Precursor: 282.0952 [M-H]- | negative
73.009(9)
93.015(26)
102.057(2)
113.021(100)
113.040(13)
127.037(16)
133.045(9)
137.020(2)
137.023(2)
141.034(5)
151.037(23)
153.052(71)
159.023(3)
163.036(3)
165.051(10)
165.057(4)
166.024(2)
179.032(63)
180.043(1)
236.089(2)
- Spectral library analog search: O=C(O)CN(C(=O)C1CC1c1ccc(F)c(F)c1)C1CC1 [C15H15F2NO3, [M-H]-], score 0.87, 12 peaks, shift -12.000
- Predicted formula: C14H15F2NO3
- Assign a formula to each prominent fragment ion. 179.032 C10H5F2O-; 153.052 C9H7F2-; 113.021 C6H3F2-
- SMILES: CCN(CC(=O)O)C(=O)C1CC1c1ccc(F)c(F)c1
- Identified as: 2-{1-[2-(3,4-difluorophenyl)cyclopropyl]-N-ethylformamido}acetic acid
- Instrument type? Bruker timsTOF Pro 2
- Collision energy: 40 eV
- Collision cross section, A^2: 162.8
